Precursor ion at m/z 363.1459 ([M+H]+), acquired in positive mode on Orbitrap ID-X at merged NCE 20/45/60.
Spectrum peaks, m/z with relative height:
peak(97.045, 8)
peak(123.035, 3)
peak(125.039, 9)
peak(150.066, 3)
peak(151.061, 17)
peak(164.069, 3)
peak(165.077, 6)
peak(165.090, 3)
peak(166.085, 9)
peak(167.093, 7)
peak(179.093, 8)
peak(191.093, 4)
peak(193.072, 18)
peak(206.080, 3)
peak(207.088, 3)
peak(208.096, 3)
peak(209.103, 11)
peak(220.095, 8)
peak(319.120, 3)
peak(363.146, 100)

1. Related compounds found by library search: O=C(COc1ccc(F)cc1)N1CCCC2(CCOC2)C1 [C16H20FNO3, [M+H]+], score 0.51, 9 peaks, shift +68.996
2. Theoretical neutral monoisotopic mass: 362.1390
3. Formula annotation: C17H19FN4O4
4. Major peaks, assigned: 209.103 C9H13N4O2+, 193.072 C8H9N4O2+, 151.061 C6H7N4O+
5. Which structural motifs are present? amide, benzene ring, morpholine, aryl fluoride
6. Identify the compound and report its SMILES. Cn1ncc(NC(=O)COc2ccc(F)cc2)c(N2CCOCC2)c1=O
